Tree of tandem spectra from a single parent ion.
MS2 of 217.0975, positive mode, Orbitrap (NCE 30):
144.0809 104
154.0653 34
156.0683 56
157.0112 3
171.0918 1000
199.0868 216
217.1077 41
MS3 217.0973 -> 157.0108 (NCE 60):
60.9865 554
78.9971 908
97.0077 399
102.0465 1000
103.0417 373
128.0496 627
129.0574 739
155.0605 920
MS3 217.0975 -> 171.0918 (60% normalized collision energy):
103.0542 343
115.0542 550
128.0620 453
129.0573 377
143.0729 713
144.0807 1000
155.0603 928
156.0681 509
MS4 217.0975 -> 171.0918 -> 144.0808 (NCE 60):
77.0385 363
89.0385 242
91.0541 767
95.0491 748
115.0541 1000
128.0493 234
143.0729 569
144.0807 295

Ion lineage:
C12H13N2O2+ -(CH2O2)-> C11H11N2+ -(CHN)-> C10H10N+
Precursor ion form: [M+H]+. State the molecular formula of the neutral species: C12H12N2O2. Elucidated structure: Cn1nc(C2CC2C(=O)O)c2ccccc21.
